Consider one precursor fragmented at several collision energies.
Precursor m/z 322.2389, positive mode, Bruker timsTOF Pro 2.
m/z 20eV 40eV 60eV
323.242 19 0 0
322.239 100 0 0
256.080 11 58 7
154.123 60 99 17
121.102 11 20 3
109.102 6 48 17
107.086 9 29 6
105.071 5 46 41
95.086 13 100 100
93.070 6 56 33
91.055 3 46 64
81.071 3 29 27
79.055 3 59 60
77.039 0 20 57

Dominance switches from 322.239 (C19H32NO3+) to 95.086 (C7H11+) across the collision energy range.
Q: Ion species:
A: [M+H]+
Q: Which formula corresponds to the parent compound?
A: C19H31NO3
Q: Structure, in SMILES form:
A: O=C(CC1CC2CCC1C2)NC(C1CC1)C1(CO)CCOCC1
